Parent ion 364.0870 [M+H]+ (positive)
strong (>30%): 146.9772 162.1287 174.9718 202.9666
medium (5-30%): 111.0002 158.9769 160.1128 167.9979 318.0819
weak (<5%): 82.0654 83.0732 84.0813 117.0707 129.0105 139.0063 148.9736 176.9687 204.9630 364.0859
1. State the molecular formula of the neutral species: C19H19Cl2NO2
2. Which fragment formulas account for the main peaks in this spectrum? 318.0819 C18H18Cl2N+; 202.9666 C8H5Cl2O2+; 174.9718 C7H5Cl2O+; 162.1287 C11H16N+; 160.1128 C11H14N+; 158.9769 C7H5Cl2+; 146.9772 C6H5Cl2+; 111.0002 C6H4Cl+
3. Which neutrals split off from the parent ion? CH2O2 (formic acid (or H2O + CO)) to 318.0819
4. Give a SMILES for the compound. O=C(O)C(c1ccc(Cl)c(Cl)c1)N1CCC(c2ccccc2)CC1
5. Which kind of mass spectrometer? Bruker timsTOF Pro 2
6. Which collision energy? 40 eV
7. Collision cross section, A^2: 190.1
